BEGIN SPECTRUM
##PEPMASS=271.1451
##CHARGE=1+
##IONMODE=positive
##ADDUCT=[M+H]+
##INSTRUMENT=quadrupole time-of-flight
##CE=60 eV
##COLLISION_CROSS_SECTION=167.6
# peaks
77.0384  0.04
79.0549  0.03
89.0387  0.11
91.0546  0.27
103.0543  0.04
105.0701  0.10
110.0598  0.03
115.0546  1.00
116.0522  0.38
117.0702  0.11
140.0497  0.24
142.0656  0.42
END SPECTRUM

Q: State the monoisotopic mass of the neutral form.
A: 270.1368
Q: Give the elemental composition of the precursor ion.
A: C16H19N2O2+
Q: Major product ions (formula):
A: 142.0656 C10H8N+, 140.0497 C10H6N+, 117.0702 C9H9+, 115.0546 C9H7+, 105.0701 C8H9+, 91.0546 C7H7+, 89.0387 C7H5+, 77.0384 C6H5+
Q: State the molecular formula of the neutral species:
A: C16H18N2O2
Q: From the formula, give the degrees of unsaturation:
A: 9
Q: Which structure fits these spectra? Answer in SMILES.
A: Cc1noc(C)c1CC(=O)N1CCc2ccccc2C1
